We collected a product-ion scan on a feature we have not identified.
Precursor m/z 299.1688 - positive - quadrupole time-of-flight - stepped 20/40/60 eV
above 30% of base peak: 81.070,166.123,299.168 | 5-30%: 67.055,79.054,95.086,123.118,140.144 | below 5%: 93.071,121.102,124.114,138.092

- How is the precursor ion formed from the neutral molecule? [M+H]+
- Which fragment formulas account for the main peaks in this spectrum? 166.123 C10H16NO+, 140.144 C9H18N+, 123.118 C9H15+, 95.086 C7H11+, 81.070 C6H9+, 79.054 C6H7+, 67.055 C5H7+
- What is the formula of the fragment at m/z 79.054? C6H7+
- Which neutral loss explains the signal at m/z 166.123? C4H5F2N3
- What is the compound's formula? C14H20F2N4O
- How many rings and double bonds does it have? 6
- SMILES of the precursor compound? O=C(Nc1cnn(C(F)F)c1)N1CCC2(CCCC2)CC1
